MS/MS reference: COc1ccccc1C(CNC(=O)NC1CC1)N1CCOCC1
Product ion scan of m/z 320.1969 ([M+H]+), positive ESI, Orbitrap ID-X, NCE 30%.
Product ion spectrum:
58.0649/14 "C3H8N+"|121.0645/3 "C8H9O+"|150.0910/100 "C9H12NO+"|176.0704/3 "C10H10NO2+"|233.1283/7 "C13H17N2O2+"
